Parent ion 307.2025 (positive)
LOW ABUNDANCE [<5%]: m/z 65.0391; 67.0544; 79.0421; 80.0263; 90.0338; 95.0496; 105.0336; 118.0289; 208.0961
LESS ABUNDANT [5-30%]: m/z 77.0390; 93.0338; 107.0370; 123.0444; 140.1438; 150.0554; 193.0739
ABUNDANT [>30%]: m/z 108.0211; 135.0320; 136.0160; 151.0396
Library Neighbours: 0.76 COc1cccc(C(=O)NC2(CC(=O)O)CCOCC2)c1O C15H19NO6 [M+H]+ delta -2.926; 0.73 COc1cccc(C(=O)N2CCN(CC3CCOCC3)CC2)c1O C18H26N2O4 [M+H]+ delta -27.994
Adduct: [M+H]+
Candidate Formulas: C17H26N2O3 (+2.9 ppm), C15H28F2N2S (+3.6 ppm), C15H23FN6 (-5.2 ppm), C12H24F2N6O (-9.0 ppm); 14 CHNOPSFCl formulas within 10 ppm
Formula: C17H26N2O3
Fragments: 151.0396 C8H7O3+, 150.0554 C8H8NO2+, 135.0320 C7H5NO2+, 123.0444 C7H7O2+, 108.0211 C6H4O2+, 107.0370 C6H5NO+, 93.0338 C6H5O+, 77.0390 C6H5+
Smiles: C(=O)(NC(C)CN1CCCC(C)C1)c1cccc(OC)c1O
Instrument: Bruker timsTOF Pro 2
Collision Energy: 60 eV
Ccs: 174.4
